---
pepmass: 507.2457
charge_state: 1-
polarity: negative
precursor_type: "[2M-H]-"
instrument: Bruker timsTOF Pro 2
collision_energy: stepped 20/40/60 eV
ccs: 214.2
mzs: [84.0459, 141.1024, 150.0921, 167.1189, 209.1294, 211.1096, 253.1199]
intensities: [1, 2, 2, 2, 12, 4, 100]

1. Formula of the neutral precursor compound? C12H18N2O4
2. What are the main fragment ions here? 253.1199 C12H17N2O4-; 211.1096 C10H15N2O3-; 209.1294 C11H17N2O2-
3. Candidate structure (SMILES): CC(=O)NC1CCCN(C(=O)C2CC2C(=O)O)C1
